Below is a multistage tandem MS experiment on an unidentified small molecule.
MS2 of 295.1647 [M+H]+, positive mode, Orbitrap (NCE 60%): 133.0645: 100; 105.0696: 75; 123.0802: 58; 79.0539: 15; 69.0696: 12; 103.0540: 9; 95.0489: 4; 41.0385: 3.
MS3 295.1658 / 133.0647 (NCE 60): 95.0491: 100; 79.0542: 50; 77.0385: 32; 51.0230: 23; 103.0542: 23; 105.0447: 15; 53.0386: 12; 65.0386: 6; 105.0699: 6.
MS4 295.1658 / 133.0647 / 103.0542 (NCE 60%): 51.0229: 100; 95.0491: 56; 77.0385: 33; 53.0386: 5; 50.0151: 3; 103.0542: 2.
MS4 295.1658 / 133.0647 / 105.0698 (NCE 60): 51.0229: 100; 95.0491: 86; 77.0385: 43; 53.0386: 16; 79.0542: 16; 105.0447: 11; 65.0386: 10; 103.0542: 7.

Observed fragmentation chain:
C15H23N2O4+, minus C6H14N2O3 gives C9H9O+, minus CH2O gives C8H7+
C15H23N2O4+, minus C6H14N2O3 gives C9H9O+, minus CO gives C8H9+
Question: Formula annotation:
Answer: C15H22N2O4
Question: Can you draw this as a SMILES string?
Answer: Cc1cc(C)cc(C(=O)NOCCCCCC(=O)NO)c1
